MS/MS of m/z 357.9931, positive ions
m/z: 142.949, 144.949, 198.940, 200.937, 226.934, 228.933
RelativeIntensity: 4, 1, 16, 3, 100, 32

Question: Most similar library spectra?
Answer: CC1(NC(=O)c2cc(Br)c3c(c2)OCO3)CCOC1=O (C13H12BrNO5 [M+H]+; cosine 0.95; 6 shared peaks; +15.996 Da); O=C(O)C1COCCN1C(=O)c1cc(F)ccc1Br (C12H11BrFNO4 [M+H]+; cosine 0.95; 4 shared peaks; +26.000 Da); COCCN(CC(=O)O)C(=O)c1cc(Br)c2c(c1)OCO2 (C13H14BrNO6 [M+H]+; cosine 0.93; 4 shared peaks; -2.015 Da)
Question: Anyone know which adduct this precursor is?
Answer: [M+H]+
Question: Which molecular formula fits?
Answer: C13H12BrNO6
Question: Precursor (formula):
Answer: C13H13BrNO6+
Question: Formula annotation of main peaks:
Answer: 226.934 C8H4BrO3+, 198.940 C7H4BrO2+, 142.949 C5H4Br+
Question: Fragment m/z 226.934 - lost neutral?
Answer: C5H9NO3
Question: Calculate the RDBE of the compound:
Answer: 8
Question: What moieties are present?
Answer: carboxylic acid; amide; benzene ring; morpholine; aryl bromide
Question: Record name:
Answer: 4-(7-bromo-1,3-dioxaindane-5-carbonyl)morpholine-2-carboxylic acid
Question: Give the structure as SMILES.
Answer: O1COc2cc(C(=O)N3CCOC(C(=O)O)C3)cc(Br)c21
Question: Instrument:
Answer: Bruker timsTOF Pro 2
Question: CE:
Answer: 40 eV
Question: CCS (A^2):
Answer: 168.7
